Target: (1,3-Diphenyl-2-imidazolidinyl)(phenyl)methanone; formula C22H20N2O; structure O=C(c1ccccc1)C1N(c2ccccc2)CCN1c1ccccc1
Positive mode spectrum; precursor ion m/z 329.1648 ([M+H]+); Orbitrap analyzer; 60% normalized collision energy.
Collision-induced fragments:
105.0335 (999), 120.0807 (855), 118.0651 (458), 193.0887 (348), 223.1231 (233), 91.0542 (207), 95.0491 (200), 106.0651 (149)
